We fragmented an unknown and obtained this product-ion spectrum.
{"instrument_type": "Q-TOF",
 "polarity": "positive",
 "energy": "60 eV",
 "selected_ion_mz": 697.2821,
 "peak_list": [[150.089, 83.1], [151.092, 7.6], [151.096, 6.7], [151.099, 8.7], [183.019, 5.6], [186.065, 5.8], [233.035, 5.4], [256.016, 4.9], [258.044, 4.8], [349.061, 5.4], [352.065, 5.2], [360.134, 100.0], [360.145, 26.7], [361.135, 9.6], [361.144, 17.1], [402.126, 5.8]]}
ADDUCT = [2M+Na]+
NEUTRAL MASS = 337.1460
PRECURSOR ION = C32H46N6NaO6S2+
FORMULA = C16H23N3O3S
RDBE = 7
SMILES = O=C(Nc1ncc(C2CCOCC2)s1)N1CCCC12CCOC2
